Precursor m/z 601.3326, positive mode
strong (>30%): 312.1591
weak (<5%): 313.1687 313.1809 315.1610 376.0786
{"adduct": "[2M+Na]+", "formula": "C14H27NO3S", "instrument": "Bruker timsTOF Pro 2", "collision_energy": "40 eV", "ccs": "255.3"}
